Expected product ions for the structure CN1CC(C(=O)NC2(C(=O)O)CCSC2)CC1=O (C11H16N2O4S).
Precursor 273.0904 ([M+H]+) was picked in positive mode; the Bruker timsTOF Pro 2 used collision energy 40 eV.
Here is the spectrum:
68.050, 22
70.066, 121
85.011, 232
87.027, 94
98.061, 999
100.040, 22
102.038, 507
126.056, 48
131.016, 114
144.066, 114
184.043, 26
Ion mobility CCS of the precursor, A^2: 163.4
